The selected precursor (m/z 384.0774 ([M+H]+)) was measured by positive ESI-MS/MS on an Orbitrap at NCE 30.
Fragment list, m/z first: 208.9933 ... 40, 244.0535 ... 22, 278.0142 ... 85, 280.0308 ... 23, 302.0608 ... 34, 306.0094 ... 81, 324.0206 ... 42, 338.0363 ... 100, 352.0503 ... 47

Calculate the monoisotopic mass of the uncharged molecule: 383.0691
Candidate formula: C18H19Cl2NO4
Elemental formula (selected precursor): C18H20Cl2NO4+
Calculate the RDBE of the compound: 9
Chemical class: Pyridines and derivatives / Hydropyridines
Proposed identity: felodipine
Output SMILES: CCOC(=O)C1=C(C)NC(C)=C(C(=O)OC)C1c1cccc(Cl)c1Cl
